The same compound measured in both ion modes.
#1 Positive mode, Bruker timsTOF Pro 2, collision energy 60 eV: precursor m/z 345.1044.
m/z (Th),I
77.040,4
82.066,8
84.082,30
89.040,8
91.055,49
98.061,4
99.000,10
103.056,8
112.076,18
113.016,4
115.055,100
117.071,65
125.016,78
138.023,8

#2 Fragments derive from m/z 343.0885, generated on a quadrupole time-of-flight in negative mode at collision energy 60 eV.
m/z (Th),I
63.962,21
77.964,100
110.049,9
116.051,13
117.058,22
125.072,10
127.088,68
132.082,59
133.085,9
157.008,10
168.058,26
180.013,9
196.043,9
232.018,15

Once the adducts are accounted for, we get 344.0971 from 345.1044 as [M+H]+, 344.0958 from 343.0885 as [M-H]-.
formula: C15H21ClN2O3S
fragments: from the [M-H]- precursor, 157.008 C5H5N2O2S-; 127.088 C6H11N2O-; 125.072 C6H9N2O-; 77.964 NO2S-; 63.962 O2S-
smiles: CC(C)c1ccc(Cl)c(S(=O)(=O)NC2CCC(=O)N(C)C2)c1
name: 2-chloro-N-(1-methyl-6-oxopiperidin-3-yl)-5-(propan-2-yl)benzene-1-sulfonamide
